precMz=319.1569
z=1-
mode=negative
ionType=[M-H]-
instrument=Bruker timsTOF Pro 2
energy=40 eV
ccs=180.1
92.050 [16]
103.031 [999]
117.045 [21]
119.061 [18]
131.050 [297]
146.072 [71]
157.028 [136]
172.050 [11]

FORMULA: C19H20N4O
GROUPS: amide; aniline nitrogen; nitrile; benzene ring; pyridine
SMILES: C(C(=O)NCC1(c2ccccc2)CC1)N(C)c1ccc(C#N)cn1
